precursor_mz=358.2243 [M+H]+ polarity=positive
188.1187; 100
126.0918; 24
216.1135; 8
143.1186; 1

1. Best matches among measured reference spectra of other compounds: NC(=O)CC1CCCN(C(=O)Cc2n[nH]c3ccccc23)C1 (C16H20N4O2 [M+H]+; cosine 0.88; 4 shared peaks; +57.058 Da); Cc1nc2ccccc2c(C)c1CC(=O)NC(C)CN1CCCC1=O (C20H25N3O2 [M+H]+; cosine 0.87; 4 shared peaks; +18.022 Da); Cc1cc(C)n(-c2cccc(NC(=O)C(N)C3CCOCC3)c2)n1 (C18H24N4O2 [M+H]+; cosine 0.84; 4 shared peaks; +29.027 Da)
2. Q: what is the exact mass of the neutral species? 357.2165
3. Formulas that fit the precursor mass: C19H27N5O2 (+1.5 ppm), C19H35NOS2 (+2.8 ppm), C16H31N5O2S (-7.9 ppm); 30 CHNOPSFCl formulas within 10 ppm
4. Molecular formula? C19H27N5O2
5. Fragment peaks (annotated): 216.1135 C12H14N3O+; 188.1187 C11H14N3+; 126.0918 C7H12NO+
6. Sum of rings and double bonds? 9
7. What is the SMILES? Cc1nc2c(c(C)nn2C)c(C)c1CC(=O)NC(C)CN1CCCC1=O
8. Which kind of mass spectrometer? Bruker timsTOF Pro 2
9. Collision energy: 40 eV
10. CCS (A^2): 186.1
